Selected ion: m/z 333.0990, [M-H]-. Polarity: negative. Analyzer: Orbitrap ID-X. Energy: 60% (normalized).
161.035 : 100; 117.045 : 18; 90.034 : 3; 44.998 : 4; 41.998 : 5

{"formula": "C18H14N4O3", "precursor_ion": "C18H13N4O3-", "fragments": "161.035 C8H5N2O2-; 117.045 C7H5N2-; 41.998 CNO-", "diagnostic_ions": "41.998 = cyanate", "smiles": "c1cc(C(C)NC(=O)Nc2ccc3c(c2)C(=O)NC3=O)ccc1C#N"}
